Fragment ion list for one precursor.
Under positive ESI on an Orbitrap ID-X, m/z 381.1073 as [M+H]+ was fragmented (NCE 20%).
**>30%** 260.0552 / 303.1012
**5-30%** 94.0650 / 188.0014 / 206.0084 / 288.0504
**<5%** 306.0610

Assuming [M+H]+, subtracting the adduct gives 381.1073 - 1.0073 = 380.1000 Da for the neutral.
5 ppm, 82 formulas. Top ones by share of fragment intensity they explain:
C15H17ClN6O4 +0.1 ppm, 98%
C14H17N6O5P +0.6 ppm, 100%
C18H18F2N2O3S -1.6 ppm, 100%
C9H20F3N6O3PS -1.9 ppm, 95%
C20H16N2O6 -2.1 ppm, 93%
C18H18F2N2O3S or C14H17N6O5P? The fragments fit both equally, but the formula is C18H18F2N2O3S (-1.6 ppm, RDBE 10).
Annotated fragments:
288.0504 C12H12F2NO3S+, loss of C6H7N
260.0552 C11H12F2NO2S+, loss of C7H7NO
206.0084 C7H6F2NO2S+, loss of C11H13NO
94.0650 C6H8N+, loss of C12H11F2NO3S
Likely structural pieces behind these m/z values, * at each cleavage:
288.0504 *C(=O)C1CCN(S(=O)(=O)c2cccc(F)c2F)CC1
260.0552 *C1CCN(S(=O)(=O)c2cccc(F)c2F)CC1
94.0650 *Nc1ccccc1
Solution: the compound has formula C18H18F2N2O3S and SMILES O=C(Nc1ccccc1)C1CCN(S(=O)(=O)c2cccc(F)c2F)CC1.
